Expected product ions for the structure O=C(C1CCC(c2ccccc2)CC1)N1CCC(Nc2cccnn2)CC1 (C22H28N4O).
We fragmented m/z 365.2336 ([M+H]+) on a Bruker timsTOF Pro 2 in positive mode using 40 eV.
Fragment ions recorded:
MZ: 79.0550 81.0707 82.0660 84.0816 91.0547 96.0560 98.0717 105.0706 117.0701 159.1175 162.1034 179.1298
relative abundance: 2 15 11 31 100 40 3 3 10 21 16 61
CCS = 195.8
